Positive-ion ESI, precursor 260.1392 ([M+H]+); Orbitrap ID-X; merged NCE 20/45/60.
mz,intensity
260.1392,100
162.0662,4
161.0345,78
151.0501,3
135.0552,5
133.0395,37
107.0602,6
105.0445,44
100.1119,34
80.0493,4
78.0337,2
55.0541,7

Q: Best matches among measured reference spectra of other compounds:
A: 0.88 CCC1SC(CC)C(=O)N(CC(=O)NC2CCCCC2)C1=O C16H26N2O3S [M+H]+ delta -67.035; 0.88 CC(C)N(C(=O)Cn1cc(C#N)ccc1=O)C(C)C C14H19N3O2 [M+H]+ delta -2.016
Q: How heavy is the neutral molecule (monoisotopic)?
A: 259.1321
Q: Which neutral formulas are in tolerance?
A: C14H17N3O2 (-0.6 ppm), C11H21ClF3N (+1.8 ppm), C9H18ClN7 (+2.7 ppm); 7 CHNOPSFCl formulas within 5 ppm
Q: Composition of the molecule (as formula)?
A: C14H17N3O2
Q: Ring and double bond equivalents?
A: 8
Q: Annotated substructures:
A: amide; lactam; pyridine
Q: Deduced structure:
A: O=C1Cc2c(C(=O)N3CCCCCC3)ccnc2N1
Q: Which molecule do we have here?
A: 4-(azepane-1-carbonyl)-1H,2H,3H-pyrrolo[2,3-b]pyridin-2-one
